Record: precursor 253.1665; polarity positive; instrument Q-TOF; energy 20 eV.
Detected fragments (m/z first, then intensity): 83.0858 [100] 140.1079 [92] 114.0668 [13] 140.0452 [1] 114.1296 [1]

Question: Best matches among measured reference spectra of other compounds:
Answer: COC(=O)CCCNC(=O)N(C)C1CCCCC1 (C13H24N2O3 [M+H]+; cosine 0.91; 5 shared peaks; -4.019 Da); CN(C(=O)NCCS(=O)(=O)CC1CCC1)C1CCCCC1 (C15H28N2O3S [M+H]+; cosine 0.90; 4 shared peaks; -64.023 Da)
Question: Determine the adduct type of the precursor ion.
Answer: [M+H]+
Question: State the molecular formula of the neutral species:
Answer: C12H20N4O2
Question: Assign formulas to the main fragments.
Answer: 140.1079 C8H14NO+, 114.0668 C4H8N3O+, 83.0858 C6H11+
Question: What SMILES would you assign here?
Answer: Cc1noc(CNC(=O)N(C)C2CCCCC2)n1
